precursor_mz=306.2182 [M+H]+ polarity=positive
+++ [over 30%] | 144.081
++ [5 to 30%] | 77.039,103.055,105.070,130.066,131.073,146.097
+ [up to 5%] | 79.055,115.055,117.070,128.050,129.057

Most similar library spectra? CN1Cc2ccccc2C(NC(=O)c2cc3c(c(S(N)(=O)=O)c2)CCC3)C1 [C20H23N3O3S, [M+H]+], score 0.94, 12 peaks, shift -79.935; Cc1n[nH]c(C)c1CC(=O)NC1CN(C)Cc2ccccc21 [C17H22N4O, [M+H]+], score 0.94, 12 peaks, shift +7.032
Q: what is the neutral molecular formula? C17H27N3O2
What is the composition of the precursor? C17H28N3O2+
Determine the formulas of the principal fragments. 144.081 C10H10N+; 130.066 C9H8N+; 105.070 C8H9+
Notes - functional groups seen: alcohol, tertiary amine, urea, benzene ring
Output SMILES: C(C)CC(CCO)NC(=O)NC1CN(C)Cc2ccccc21
MS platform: Bruker timsTOF Pro 2
CE: 60 eV
CCS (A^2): 173.3
